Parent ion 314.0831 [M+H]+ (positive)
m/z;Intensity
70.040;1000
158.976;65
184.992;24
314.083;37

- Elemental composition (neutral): C14H17Cl2N3O
- Annotated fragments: 158.976 C7H5Cl2+, 70.040 C2H4N3+
- Which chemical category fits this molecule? Halobenzenes
- Notes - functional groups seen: alcohol, benzene ring, aryl chloride
- Known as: Hexaconazole
- Please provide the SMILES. CCCCC(O)(Cn1cncn1)c1ccc(Cl)cc1Cl
- MS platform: Orbitrap ID-X
- CE: 30% (normalized)
